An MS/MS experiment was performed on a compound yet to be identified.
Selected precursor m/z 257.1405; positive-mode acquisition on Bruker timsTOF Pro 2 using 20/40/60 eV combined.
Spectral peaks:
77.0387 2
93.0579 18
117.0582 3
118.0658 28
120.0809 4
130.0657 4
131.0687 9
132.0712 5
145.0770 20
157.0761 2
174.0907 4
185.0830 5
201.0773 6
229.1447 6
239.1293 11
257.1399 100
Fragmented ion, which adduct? [M+H]+. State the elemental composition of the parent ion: C14H17N4O+. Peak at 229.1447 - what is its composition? C13H17N4+. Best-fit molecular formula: C14H16N4O. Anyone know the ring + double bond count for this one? 9. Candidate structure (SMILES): Cc1cc(-c2cc(NC(=O)C3(C)CC3)[nH]n2)ccn1.
